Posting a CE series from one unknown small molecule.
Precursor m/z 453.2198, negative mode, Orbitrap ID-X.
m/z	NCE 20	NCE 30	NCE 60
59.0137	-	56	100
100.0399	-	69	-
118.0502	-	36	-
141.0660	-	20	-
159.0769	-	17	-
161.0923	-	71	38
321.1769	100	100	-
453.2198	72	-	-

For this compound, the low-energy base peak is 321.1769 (C12H25N4O6-) and the high-energy base peak is 59.0137 (C2H3O2-).
{"adduct": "[M-H]-", "fragments": "321.1769 C12H25N4O6-; 161.0923 C6H13N2O3-; 159.0769 C6H11N2O3-; 141.0660 C6H9N2O2-; 118.0502 C4H8NO3-; 100.0399 C4H6NO2-; 59.0137 C2H3O2-", "formula": "C17H34N4O10", "name": "ribostamycin", "smiles": "OCC1OC(OC2C(O)C(N)CC(N)C2OC2OC(CN)C(O)C(O)C2N)C(O)C1O", "main_genus": "Streptomyces"}
